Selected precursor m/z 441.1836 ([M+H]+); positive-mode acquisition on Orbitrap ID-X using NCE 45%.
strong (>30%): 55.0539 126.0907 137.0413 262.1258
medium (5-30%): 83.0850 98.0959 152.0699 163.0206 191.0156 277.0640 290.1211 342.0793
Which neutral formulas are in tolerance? C24H28N2O4S (-1.5 ppm), C15H30FN6O4PS (-1.7 ppm), C13H24F3N10O2P (-2.3 ppm); 102 CHNOPSFCl formulas within 5 ppm
What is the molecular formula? C24H28N2O4S
Which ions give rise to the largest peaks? 342.0793 C18H16NO4S+, 262.1258 C15H20NOS+, 191.0156 C10H7O2S+, 163.0206 C9H7OS+, 137.0413 C8H9S+, 126.0907 C7H12NO+, 83.0850 C6H11+, 55.0539 C4H7+
What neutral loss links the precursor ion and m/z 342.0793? C6H13N
Molecular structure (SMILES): C(=O)(Nc1ccc2c(c1)OCCO2)C1CCc2sc(C(=O)N3CCC(C)CC3)cc2C1
